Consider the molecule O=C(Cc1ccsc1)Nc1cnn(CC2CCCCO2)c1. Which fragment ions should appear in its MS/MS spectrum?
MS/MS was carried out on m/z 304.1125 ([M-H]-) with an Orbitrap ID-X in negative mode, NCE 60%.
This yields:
strong, over 30%: m/z 108.021 [C4H2N3O-], 122.991 [C6H3OS-], 206.029
